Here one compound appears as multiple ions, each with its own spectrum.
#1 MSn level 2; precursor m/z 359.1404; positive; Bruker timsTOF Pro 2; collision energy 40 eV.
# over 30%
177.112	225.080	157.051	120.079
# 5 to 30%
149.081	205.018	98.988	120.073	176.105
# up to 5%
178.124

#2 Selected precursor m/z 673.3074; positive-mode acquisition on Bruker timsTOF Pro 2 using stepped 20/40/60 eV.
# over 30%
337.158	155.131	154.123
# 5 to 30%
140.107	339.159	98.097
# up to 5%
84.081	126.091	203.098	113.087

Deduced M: 336.1512 from 359.1404 as [M+Na]+, 336.1501 from 673.3074 as [2M+H]+.
Identify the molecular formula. C17H24N2O3S
Fragment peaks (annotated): from the [M+Na]+ precursor, 225.080 C9H16NNaO2S+; 177.112 C9H16NNaO+; 157.051 C8H8NNaO+; 149.081 C7H12NNaO+; 120.079 C6H11NNa+
Elucidated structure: CC(C(=O)N1CCCCCC1)S(=O)Cc1cccc(C(N)=O)c1
